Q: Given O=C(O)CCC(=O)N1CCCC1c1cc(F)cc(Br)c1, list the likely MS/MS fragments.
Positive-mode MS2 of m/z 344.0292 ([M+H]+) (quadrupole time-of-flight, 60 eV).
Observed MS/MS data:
100.0407:23[C4H6NO2+] 107.0294:24[C7H4F+] 108.0377:60[C7H5F+] 115.0545:69[C9H7+] 127.0548:268 128.0618:179[C10H8+] 133.0453:530[C9H6F+] 145.0449:20[C10H6F+] 146.0530:258[C10H7F+] 147.0609:999[C10H8F+] 186.9560:103[C7H5BrF+]
